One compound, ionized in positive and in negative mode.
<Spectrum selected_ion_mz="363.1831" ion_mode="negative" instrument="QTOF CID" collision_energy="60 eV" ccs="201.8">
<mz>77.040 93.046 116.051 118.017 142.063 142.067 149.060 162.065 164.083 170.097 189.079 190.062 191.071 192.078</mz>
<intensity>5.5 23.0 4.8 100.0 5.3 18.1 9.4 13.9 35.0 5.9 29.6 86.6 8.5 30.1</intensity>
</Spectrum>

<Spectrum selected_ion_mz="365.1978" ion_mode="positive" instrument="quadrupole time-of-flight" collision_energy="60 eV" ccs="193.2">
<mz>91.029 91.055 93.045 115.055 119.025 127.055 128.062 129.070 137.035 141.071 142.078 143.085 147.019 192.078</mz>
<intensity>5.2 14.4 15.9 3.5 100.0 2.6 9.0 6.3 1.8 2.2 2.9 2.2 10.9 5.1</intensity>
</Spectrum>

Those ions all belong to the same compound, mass 364.1904 from 363.1831 as [M-H]-; 364.1905 from 365.1978 as [M+H]+.
Q: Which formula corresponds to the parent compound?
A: C21H24N4O2
Q: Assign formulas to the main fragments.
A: from the [M+H]+ precursor, 147.019 C7H3N2O2+, 128.062 C10H8+, 119.025 C6H3N2O+, 93.045 C5H5N2+, 91.055 C7H7+
Q: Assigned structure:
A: CN(C)C(=O)c1cc(NC(=O)N2CC3(CCC3)C2c2ccccc2)ccn1
